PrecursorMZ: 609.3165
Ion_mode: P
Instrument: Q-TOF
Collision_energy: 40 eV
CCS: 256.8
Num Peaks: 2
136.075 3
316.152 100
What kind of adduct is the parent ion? [2M+Na]+
Give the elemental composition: C16H23NO4
Unsaturation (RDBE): 6
Structure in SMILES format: COC(=O)C(NC(=O)COc1c(C)cccc1C)C(C)C
